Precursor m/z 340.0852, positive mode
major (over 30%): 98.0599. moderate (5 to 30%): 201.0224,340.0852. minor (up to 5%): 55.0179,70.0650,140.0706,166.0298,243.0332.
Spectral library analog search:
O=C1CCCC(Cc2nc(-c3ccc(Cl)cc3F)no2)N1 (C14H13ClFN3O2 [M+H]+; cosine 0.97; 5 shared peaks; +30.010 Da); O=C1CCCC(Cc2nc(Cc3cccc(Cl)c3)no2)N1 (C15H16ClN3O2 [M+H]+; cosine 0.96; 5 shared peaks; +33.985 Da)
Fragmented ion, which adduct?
[M+H]+
Formula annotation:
C15H15ClFN3O3
Assign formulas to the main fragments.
201.0224 C8H7ClFN2O+; 98.0599 C5H8NO+
Inferred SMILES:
O=C1CCCC(Cc2nc(COc3ccc(Cl)c(F)c3)no2)N1
Instrument:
Orbitrap ID-X
CE:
NCE 20%
